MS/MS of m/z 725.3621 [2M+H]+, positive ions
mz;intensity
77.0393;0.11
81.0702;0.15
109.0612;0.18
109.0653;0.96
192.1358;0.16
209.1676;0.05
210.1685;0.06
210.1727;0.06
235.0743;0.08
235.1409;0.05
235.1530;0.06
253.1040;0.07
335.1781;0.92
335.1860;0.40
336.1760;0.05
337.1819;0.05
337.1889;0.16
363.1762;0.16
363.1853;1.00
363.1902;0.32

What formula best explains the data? C18H26N4O2S
Major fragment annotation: 109.0653 C7H9O+; 81.0702 C6H9+; 77.0393 C6H5+
Give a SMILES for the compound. CC(C)c1nnsc1C(=O)NC1CCN(C(=O)C23CCCC2C3)CC1
Instrument: Bruker timsTOF Pro 2
Which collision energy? 40 eV
